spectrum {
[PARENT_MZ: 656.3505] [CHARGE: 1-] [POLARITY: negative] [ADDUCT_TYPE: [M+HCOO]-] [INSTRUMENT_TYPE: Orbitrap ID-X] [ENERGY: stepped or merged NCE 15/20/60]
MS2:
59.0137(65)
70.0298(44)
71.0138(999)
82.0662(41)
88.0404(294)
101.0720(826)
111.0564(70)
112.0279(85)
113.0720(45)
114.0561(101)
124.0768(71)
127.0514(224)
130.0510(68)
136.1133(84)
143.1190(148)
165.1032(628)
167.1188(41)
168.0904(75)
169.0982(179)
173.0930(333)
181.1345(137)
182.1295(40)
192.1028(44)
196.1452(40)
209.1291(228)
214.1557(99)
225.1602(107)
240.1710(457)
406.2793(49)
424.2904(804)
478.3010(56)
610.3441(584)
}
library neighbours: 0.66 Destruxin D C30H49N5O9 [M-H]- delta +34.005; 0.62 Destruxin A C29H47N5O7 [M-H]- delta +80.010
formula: C29H49N5O9
diagnostic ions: 59.0137 = acetate or sugar cross-ring ion
smiles: CCC(C)C1NC(=O)C2CCCN2C(=O)C(CC(O)CO)OC(=O)CCNC(=O)C(C)N(C)C(=O)C(C(C)C)N(C)C1=O
name: Destruxin Ed1
main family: Clavicipitaceae
